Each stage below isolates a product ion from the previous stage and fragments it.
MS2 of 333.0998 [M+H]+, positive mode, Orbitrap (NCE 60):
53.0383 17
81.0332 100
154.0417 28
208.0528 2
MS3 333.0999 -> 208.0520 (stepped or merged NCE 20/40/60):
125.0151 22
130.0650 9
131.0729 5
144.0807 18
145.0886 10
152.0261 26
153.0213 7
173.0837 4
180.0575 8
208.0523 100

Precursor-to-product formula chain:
C17H18ClN2O3+ -(C6H7NO2)-> C11H11ClNO+
Which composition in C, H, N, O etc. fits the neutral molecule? C17H17ClN2O3
Structure, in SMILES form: Cc1ccc(N2CC(C(=O)NCc3ccco3)CC2=O)cc1Cl
